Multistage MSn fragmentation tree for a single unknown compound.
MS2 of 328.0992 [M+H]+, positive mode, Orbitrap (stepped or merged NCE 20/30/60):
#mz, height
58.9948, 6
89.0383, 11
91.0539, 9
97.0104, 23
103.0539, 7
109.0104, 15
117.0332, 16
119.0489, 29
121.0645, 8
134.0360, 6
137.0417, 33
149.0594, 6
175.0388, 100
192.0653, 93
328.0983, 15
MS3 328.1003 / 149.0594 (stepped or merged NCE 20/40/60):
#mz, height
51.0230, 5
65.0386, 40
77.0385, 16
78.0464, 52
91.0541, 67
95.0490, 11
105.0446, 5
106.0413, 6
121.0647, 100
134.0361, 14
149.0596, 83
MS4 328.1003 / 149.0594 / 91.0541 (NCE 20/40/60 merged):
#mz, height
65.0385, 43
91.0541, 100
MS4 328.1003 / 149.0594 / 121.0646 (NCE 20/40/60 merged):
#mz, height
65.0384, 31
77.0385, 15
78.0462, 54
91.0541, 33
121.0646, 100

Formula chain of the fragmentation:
C18H18NO3S+, minus C9H9NOS gives C9H9O2+, minus C2H2O2 gives C7H7+
C18H18NO3S+, minus C9H9NOS gives C9H9O2+, minus CO gives C8H9O+
- Chemical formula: C18H17NO3S
- Putative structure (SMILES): COc1cccc2cc(C(=O)NCC3(c4ccsc4)CC3)oc12
